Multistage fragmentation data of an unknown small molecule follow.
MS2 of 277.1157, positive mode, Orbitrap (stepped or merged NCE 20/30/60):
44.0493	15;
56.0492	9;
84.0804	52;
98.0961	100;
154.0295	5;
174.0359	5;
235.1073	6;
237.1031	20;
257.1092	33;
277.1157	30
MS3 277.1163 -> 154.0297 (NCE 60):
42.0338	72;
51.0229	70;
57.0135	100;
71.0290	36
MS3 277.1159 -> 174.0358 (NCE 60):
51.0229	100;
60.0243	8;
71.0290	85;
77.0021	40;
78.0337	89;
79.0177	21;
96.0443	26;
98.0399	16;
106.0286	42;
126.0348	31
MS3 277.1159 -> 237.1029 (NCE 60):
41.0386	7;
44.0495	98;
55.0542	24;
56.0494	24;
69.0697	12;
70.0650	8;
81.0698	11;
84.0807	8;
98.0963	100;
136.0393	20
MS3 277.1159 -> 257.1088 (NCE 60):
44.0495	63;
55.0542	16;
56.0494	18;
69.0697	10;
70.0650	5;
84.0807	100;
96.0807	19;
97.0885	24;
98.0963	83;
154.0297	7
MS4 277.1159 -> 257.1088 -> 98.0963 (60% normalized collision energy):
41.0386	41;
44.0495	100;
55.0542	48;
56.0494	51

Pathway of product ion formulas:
C12H16F3N2O2+ -(C5H11F2N)-> C7H5FNO2+
C12H16F3N2O2+ -(C5H10FN)-> C7H6F2NO2+
C12H16F3N2O2+ -(F2H2)-> C12H14FN2O2+
C12H16F3N2O2+ -(FH)-> C12H15F2N2O2+ -(C6H3F2NO2)-> C6H12N+
Which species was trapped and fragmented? [M+H]+. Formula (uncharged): C12H15F3N2O2. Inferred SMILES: C1CCC(Cn2cc(C(=O)O)c(C(F)(F)F)c2)NC1.
